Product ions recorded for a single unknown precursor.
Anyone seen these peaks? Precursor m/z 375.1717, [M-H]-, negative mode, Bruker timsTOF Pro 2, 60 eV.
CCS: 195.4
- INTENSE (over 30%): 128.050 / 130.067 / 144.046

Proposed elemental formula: C23H24N2O3. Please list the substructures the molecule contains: amide; phenol; benzene ring; pyrrolidine. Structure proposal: O=C(C1CCCN1C(=O)c1ccccc1O)N1CC2(CCC2)c2ccccc21.
